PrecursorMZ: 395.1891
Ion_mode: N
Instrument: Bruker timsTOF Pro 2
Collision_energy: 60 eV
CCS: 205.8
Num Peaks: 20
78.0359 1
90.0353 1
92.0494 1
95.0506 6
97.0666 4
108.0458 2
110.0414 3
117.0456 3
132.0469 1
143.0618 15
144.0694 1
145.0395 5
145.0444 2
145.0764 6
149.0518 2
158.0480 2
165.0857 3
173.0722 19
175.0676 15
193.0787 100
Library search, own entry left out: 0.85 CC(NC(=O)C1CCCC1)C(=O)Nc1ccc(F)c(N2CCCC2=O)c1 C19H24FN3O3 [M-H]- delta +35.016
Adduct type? [M-H]-
Uncharged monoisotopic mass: 396.1962
What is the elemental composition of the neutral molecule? C22H25FN4O2
Peak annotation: 193.0787 C10H10FN2O-, 175.0676 C10H8FN2-, 173.0722 C10H9N2O-
Key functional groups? amide; lactam; tertiary amine; benzene ring; pyridine; piperidine; aryl fluoride
Can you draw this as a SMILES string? O=C(Nc1ccc(F)c(N2CCCC2=O)c1)C1CCCCN1Cc1cccnc1
